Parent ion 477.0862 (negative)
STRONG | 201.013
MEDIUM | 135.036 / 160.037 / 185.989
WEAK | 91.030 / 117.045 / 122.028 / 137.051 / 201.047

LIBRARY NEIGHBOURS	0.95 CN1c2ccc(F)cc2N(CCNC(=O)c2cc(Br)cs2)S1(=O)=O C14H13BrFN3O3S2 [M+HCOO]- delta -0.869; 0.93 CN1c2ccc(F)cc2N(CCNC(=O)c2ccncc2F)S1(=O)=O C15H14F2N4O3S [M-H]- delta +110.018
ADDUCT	[M+HCOO]-
CANDIDATE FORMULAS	C17H16F4N4O3S (+0.2 ppm), C14H20N6O6S2 (-1.3 ppm), C23H22Cl2O4 (-3.5 ppm); 149 CHNOPSFCl formulas within 5 ppm
FORMULA	C17H16F4N4O3S
SMILES	CN1c2ccc(F)cc2N(CCNC(=O)Nc2ccccc2C(F)(F)F)S1(=O)=O
INSTRUMENT	Orbitrap ID-X
COLLISION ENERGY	60% (normalized)
